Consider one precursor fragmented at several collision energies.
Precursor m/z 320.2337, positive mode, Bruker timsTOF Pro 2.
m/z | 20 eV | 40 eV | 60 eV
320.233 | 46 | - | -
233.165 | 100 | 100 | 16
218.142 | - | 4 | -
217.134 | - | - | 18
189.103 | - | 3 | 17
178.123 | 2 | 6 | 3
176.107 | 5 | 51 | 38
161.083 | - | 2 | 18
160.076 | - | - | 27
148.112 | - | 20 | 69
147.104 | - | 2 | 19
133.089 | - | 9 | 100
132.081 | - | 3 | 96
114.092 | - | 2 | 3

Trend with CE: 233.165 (C14H21N2O+) dominant early, 133.089 (C9H11N+) dominant late.
{"adduct": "[M+H]+", "formula": "C18H29N3O2", "smiles": "CCc1nc(C(C)C)ccc1C(=O)N(C)CCN1CCOCC1", "name": "2-ethyl-N-methyl-N-[2-(morpholin-4-yl)ethyl]-6-(propan-2-yl)pyridine-3-carboxamide"}
